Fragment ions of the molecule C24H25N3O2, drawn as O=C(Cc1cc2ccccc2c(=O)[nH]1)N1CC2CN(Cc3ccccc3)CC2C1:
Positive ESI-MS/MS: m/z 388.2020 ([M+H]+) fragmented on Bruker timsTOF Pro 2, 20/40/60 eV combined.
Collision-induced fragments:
  91.0546; 407
  111.0918; 21
  113.1077; 168
  131.0497; 37
  158.0608; 117
  186.0556; 96
  203.1548; 226
  230.0970; 23
  248.1073; 118
  276.1026; 152
  388.2022; 999
